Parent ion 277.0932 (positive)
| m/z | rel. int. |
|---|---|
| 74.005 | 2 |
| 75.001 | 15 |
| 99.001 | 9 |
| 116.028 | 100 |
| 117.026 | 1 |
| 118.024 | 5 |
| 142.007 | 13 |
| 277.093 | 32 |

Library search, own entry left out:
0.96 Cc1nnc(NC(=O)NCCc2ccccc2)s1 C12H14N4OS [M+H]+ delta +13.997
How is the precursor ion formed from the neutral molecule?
[M+H]+
Molecular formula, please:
C10H14F2N4OS
Molecular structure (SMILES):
Cc1nnc(NC(=O)NCCC2CC(F)(F)C2)s1
Which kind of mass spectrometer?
Bruker timsTOF Pro 2
Which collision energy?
20/40/60 eV combined
CCS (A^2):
166.2
